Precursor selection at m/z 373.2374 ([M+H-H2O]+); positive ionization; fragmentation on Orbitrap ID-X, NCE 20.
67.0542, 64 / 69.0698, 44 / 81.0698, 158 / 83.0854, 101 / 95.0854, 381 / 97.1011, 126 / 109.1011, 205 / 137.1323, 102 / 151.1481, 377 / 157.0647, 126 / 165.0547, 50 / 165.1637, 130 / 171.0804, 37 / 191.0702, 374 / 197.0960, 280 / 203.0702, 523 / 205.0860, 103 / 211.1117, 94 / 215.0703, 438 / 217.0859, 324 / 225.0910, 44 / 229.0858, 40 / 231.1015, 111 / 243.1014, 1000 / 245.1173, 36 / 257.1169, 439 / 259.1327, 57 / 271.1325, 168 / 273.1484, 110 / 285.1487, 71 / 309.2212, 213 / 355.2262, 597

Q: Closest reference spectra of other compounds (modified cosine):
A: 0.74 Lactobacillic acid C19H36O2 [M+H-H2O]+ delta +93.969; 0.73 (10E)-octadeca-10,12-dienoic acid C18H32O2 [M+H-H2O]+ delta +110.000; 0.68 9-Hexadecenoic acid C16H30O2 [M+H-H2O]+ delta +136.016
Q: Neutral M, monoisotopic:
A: 390.2406
Q: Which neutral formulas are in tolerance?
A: C19H30F4N4 (+0.1 ppm), C23H34O5 (+0.2 ppm), C16H31F5N4O (-2.9 ppm), C18H34F4O4 (+3.5 ppm); 20 CHNOPSFCl formulas within 5 ppm
Q: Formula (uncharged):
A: C23H34O5
Q: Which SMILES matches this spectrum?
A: CCCCCC(O)CCC1C(O)CC2Cc3c(cccc3OCC(=O)O)CC21
Q: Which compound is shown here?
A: Treprostinil
